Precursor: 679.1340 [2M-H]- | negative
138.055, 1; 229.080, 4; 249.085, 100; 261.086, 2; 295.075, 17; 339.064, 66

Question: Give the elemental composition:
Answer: C12H15F3N2O4S
Question: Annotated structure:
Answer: O=C(NC1(C(=O)O)CCSC1)C1CC(=O)N(CC(F)(F)F)C1
Question: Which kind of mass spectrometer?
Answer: Bruker timsTOF Pro 2
Question: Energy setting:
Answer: 40 eV
Question: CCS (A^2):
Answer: 243.1
